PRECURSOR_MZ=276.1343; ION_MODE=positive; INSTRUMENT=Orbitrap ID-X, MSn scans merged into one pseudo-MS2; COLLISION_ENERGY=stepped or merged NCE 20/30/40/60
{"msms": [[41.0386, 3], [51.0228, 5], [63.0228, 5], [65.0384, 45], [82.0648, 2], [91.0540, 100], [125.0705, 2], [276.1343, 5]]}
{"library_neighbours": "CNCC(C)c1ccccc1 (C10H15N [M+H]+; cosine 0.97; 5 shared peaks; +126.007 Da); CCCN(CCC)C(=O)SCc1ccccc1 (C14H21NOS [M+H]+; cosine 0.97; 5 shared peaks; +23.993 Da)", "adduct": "[M+H]+", "neutral_mass": "275.1270", "formula": "C14H17N3O3", "fragments": "91.0540 C7H7+; 65.0384 C5H5+; 63.0228 C5H3+", "smiles": "NC(=O)C1CCC2CN1C(=O)N2OCc1ccccc1"}
